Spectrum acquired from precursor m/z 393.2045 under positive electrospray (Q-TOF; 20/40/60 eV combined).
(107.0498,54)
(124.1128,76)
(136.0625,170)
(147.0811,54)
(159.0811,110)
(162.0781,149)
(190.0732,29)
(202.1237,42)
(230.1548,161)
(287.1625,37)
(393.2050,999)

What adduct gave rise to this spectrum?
[M+H]+
Candidate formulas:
C21H24N6O2 (+2.9 ppm), C13H25F5N6O2 (+3.3 ppm), C20H28N2O6 (+6.3 ppm), C13H31F2N4O5P (-7.1 ppm), C15H29ClN6O4 (+8.5 ppm); 87 CHNOPSFCl formulas within 10 ppm
Determine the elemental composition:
C21H24N6O2
Annotate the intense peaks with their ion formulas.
230.1548 C15H20NO+, 202.1237 C13H16NO+, 162.0781 C7H8N5+, 159.0811 C11H11O+, 147.0811 C10H11O+, 136.0625 C5H6N5+, 124.1128 C8H14N+, 107.0498 C7H7O+
Which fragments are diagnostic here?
136.0625 = protonated adenine
Suggested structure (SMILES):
CC(C(=O)N1CCC2(CCc3ccccc3O2)CC1)n1cnc2c(N)ncnc21
